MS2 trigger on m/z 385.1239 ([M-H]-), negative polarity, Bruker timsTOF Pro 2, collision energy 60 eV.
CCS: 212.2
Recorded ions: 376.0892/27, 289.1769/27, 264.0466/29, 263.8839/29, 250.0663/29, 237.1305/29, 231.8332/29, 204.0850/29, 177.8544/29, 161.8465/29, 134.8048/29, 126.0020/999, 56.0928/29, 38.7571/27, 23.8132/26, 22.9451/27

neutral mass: 386.1300
candidate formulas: C13H19F5N6S (-0.1 ppm), C21H18N6S (-0.5 ppm), C20H22N2O4S (+3.0 ppm), C20H23ClN4S (-5.2 ppm); 141 CHNOPSFCl formulas within 10 ppm
formula: C20H22N2O4S
